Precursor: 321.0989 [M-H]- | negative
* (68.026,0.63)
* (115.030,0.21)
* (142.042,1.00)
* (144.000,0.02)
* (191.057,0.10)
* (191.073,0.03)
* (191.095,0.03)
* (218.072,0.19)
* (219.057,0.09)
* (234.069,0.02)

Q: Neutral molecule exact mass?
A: 322.1066
Q: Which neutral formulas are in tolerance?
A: C17H14N4O3 (-1.3 ppm), C12H15ClN8O (+1.4 ppm), C9H21ClF2N4O2S (+6.2 ppm), C14H21ClF2N2S (-6.3 ppm), C16H19ClN2O3 (-7.0 ppm); 64 CHNOPSFCl formulas within 10 ppm
Q: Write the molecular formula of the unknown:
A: C17H14N4O3
Q: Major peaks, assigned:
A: 142.042 C8H4N3-; 68.026 C2H2N3-
Q: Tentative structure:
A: COC(=O)c1ccccc1NC(=O)c1cccc(-n2cncn2)c1
Q: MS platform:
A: Bruker timsTOF Pro 2
Q: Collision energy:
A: 60 eV
Q: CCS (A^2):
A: 175.2
